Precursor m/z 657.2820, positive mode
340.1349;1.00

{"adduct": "[2M+Na]+", "formula": "C13H18F3N5O", "instrument": "Bruker timsTOF Pro 2", "collision_energy": "40 eV", "ccs": "245.1"}
